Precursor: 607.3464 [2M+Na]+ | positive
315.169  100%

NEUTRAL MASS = 292.1787
FORMULA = C16H24N2O3
FRAGMENTS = 315.169 C16H24N2NaO3+
RDBE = 6
GROUPS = amide, methoxy, secondary amine, benzene ring, piperidine
SMILES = CNC1CCCN(C(=O)CCOc2ccccc2OC)C1
NAME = 3-(2-methoxyphenoxy)-1-[3-(methylamino)piperidin-1-yl]propan-1-one
INSTRUMENT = Bruker timsTOF Pro 2
COLLISION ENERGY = 20/40/60 eV combined
CCS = 237.2
